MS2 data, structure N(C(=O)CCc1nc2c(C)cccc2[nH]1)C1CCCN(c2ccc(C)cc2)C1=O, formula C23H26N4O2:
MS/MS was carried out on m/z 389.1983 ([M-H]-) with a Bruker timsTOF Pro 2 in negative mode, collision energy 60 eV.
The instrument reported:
Strong [above 30% of base peak]: 157.0774 [C10H9N2-]. Medium [5-30%]: 106.0668 [C7H8N-] 131.0621 [C8H7N2-] 144.0697 [C9H8N2-] 145.0767 [C9H9N2-] 182.0729 [C11H8N3-] 184.0879 [C11H10N3-] 185.0722 [C11H9N2O-]. Weak [below 5%]: 132.0814 [C9H10N-] 156.0684 [C10H8N2-] 159.0928 [C10H11N2-] 171.0916 [C11H11N2-].
CCS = 195.1
